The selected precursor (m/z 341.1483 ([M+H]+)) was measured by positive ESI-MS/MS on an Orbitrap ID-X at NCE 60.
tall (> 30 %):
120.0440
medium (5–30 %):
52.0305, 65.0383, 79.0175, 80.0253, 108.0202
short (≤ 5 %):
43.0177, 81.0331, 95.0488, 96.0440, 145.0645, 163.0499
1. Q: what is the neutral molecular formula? C19H20N2O4
2. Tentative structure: CCCc1ccc(OCc2ccc(C(=O)Nc3cc(C)on3)o2)cc1
